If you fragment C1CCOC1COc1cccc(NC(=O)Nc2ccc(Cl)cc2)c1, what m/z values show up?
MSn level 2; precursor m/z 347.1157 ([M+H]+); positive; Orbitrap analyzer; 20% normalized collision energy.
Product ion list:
347.115:261|263.058:241|194.117:26|128.026:999|110.060:28|85.065:245|67.054:40
